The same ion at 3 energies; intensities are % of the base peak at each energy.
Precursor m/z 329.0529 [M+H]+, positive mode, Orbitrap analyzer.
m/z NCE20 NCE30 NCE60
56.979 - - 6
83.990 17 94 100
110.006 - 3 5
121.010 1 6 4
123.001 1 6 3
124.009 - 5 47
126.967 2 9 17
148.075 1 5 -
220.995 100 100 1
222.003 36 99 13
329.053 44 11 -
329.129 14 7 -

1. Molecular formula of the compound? C15H12N4OS2
2. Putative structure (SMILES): Cc1ccc(OCc2nnc3sc(-c4cccs4)nn23)cc1
